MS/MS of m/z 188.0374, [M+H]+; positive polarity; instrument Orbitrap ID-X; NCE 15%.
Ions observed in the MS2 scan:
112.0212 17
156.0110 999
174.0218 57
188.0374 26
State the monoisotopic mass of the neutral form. 187.0303. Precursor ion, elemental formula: C7H10NO3S+. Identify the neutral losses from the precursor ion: CH4O (methanol) to 156.0110. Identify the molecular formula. C7H9NO3S. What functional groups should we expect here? carboxylic acid; methoxy; thiazole. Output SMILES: COC(C)c1ncc(C(=O)O)s1. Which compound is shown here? 2-(1-methoxyethyl)-1,3-thiazole-5-carboxylic acid.
